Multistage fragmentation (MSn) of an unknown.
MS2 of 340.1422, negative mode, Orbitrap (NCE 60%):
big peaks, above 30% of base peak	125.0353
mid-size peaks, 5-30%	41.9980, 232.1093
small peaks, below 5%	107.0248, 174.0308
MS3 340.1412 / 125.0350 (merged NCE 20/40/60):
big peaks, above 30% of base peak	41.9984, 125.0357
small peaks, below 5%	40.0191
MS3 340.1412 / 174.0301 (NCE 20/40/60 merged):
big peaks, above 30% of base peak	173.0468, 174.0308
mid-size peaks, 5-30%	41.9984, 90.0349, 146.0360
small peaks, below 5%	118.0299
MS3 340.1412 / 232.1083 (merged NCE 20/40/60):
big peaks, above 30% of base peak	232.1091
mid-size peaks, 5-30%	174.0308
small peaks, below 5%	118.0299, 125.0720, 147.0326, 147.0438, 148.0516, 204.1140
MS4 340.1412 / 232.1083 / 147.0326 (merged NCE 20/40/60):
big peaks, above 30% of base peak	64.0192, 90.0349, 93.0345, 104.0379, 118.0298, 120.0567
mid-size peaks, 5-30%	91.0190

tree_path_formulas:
C17H18N5O3-, minus C9H14N2O gives C8H4N3O2-
C17H18N5O3-, minus C5H4N2O gives C12H14N3O2-
Precursor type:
[M-H]-
Write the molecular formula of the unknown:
C17H19N5O3
What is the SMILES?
Cc1cc(=O)nc(-n2nc(-c3ccco3)cc2NC(=O)C(C)(C)C)[nH]1
Identified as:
N-(3-(furan-2-yl)-1-(4-methyl-6-oxo-1,6-dihydropyrimidin-2-yl)-1H-pyrazol-5-yl)pivalamide
